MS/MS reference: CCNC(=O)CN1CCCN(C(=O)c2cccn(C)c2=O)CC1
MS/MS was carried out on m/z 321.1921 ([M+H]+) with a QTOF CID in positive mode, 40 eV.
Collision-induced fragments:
(136.0398, 100%) C7H6NO2+;(165.0662, 2%) C8H9N2O2+;(179.0822, 6%) C9H11N2O2+;(193.0980, 7%) C10H13N2O2+;(205.0980, 19%) C11H13N2O2+;(248.1400, 3%) C13H18N3O2+
CCS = 173.1
